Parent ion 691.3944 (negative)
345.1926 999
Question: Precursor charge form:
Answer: [2M-H]-
Question: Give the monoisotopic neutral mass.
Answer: 346.2005
Question: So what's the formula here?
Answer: C18H26N4O3
Question: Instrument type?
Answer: Bruker timsTOF Pro 2
Question: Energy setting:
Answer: 20 eV
Question: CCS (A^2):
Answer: 260.8
